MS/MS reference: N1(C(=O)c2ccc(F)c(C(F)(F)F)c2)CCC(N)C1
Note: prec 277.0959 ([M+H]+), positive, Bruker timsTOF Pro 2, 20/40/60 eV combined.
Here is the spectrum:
+++, 30-100%: m/z 191.013 [C8H3F4O+], 163.017, 277.097 [C12H13F4N2O+]
++, 5-30%: m/z 260.070 [C12H10F4NO+]
+, 0-5%: m/z 113.020, 143.011 [C7H2F3+]
